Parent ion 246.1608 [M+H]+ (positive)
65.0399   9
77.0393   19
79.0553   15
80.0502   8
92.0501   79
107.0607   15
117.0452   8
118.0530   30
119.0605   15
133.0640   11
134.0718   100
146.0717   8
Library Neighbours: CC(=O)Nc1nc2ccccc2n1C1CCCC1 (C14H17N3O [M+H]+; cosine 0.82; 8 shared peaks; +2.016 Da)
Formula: C14H19N3O
Fragments: 134.0718 C7H8N3+, 118.0530 C7H6N2+, 92.0501 C6H6N+
Diagnostic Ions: 77.0393 = phenyl
Groups: methoxy; benzene ring; imidazole
Smiles: c12ccccc1nc(NCC1(CCOC)CC1)[nH]2
Name: N-{[1-(2-methoxyethyl)cyclopropyl]methyl}-1H-1,3-benzodiazol-2-amine
Instrument: Bruker timsTOF Pro 2
Collision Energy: 60 eV
Ccs: 156.4
